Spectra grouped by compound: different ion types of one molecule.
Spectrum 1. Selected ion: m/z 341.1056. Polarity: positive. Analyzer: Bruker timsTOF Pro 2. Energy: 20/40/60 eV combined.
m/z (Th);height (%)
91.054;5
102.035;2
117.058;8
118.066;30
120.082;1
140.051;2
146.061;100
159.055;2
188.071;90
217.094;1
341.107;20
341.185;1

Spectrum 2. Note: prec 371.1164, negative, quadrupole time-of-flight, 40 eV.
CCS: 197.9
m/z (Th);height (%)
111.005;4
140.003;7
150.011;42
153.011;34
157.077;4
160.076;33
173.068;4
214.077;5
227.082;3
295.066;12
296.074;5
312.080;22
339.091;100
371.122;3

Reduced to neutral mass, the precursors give 372.1245 from 341.1056 as [M+H-CH3OH]+, 372.1237 from 371.1164 as [M-H]-.
What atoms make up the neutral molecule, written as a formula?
C20H21ClN2O3
Key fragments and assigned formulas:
from the [M-H]- precursor, 339.091 C19H16ClN2O2-; 312.080 C18H15ClNO2-; 160.076 C10H10NO-; 153.011 C8H6ClO-; 150.011 C8H5ClN-
Structure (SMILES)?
COC(CNC(=O)c1ccc2c(c1)CCN2C(C)=O)c1ccc(Cl)cc1
Compound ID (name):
1-acetyl-N-[2-(4-chlorophenyl)-2-methoxyethyl]-2,3-dihydro-1H-indole-5-carboxamide
